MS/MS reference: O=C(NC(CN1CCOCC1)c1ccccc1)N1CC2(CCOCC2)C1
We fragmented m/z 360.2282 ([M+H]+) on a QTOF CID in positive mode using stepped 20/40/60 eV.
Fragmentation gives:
<productMz>360.2283 273.1605 233.1292 190.1235 154.0867 144.0817 129.0704 128.1076 128.0564 105.0707 91.0550 81.0707</productMz>
<int>80.4 34.7 97.1 100.0 5.7 3.7 3.5 8.1 3.9 10.6 7.3 3.6</int>
